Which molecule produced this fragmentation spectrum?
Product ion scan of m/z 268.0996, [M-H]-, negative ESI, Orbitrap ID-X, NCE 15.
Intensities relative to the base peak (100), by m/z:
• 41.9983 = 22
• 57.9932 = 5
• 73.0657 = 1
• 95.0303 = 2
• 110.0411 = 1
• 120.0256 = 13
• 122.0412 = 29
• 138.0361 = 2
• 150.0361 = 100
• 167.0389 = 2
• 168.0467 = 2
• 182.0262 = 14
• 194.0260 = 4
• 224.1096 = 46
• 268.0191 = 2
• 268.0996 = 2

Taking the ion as [M-H]-, the neutral mass is 268.0996 + 1.0073 = 269.1069 Da.
Mass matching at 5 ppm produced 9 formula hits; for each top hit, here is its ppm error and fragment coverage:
C13H16FNO4 +2.0 ppm, 100%
C7H20N5O2PS -2.4 ppm, 31%
C14H12FN5 -3.0 ppm, 19%
C9H21ClN3O2P +3.3 ppm, 39%
Result: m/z 150.0361 explained (C8H5FNO-, C13H16FNO4); not explained (C9H21ClN3O2P).
Formula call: C13H16FNO4 | +2.0 ppm | RDBE 6
So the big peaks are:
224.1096 C12H15FNO2-, loss of carbon dioxide (CO2)
194.0260 C9H5FNO3-, loss of C4H10O
182.0262 C8H5FNO3-, loss of C5H10O
150.0361 C8H5FNO-, loss of C5H10O3
122.0412 C7H5FN-, loss of C6H10O4
120.0256 C7H3FN-, loss of C6H12O4
57.9932 CNO2-, loss of C12H15FO2
41.9983 CNO-, loss of C12H15FO3; cyanate
Structure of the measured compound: boc-(r)-2-amino-2-(3-fluorophenyl)acetic acid, C13H16FNO4, c1ccc(C(NC(=O)OC(C)(C)C)C(=O)O)cc1F.
